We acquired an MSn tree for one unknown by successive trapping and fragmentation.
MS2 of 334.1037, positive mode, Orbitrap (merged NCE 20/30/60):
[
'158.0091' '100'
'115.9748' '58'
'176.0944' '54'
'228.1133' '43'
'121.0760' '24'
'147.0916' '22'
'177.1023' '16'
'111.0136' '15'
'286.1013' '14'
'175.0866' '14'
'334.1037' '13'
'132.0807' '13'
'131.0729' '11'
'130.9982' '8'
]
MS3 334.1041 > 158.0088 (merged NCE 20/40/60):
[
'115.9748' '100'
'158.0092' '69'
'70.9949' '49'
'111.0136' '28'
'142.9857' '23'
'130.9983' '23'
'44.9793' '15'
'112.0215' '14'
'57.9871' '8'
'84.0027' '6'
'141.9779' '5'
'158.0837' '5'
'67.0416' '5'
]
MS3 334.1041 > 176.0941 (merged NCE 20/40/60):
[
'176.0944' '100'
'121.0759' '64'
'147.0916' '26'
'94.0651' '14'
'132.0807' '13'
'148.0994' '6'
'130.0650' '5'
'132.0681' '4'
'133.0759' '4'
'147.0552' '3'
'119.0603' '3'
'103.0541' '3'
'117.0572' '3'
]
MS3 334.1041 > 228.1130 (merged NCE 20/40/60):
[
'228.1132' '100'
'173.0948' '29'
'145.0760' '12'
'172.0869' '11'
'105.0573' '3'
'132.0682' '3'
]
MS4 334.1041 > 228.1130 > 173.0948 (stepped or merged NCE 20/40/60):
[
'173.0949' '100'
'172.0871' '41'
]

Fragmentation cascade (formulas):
C16H20N3OS2+ -(C10H12N2O)-> C6H8NS2+
C16H20N3OS2+ -(C6H8NS2)-> C10H12N2O+
- How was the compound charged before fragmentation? [M+H]+
- Deduce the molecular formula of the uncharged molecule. C16H19N3OS2
- Which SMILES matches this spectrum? CSCc1cnc(CNc2ccc3c(c2)CCCC(=O)N3)s1
